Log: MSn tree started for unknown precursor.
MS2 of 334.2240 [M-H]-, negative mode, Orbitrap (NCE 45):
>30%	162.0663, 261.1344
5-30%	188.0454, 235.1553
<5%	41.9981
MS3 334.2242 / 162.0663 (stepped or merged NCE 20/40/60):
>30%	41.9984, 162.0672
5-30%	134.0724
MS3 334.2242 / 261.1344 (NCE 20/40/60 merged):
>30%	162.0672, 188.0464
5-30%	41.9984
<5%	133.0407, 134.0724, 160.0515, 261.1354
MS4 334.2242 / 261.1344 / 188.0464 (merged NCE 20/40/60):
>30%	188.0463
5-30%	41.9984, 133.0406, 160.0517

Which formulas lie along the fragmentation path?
C17H28N5O2-, minus C9H20N2O gives C8H8N3O-
C17H28N5O2-, minus C4H11N gives C13H17N4O2-, minus C4H11N gives C9H6N3O2-
{"formula": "C17H29N5O2", "smiles": "CCN(CC)C(=O)Nc1cc(NC(=O)N(CC)CC)c(C)nc1C", "name": "N'-(5-{[(diethylamino)carbonyl]amino}-2,6-dimethyl-3-pyridinyl)-N,N-diethylurea"}
